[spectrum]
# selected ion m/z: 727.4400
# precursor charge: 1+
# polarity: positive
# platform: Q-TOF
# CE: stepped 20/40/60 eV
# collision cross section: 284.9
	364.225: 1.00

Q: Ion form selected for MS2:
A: [2M+H]+
Q: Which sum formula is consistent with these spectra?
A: C20H25N7
